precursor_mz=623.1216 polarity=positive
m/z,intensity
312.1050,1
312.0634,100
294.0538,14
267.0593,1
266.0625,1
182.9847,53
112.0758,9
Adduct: [2M+H]+
Neutral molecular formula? C14H14ClNO5
Can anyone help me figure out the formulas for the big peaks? 312.0634 C14H15ClNO5+, 294.0538 C14H13ClNO4+, 182.9847 C8H4ClO3+, 112.0758 C6H10NO+
Enter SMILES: O1COc2cc(C(=O)N3CCCC(C(=O)O)C3)cc(Cl)c21
Which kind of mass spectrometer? Bruker timsTOF Pro 2
CE: 40 eV
Collision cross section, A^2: 228.5
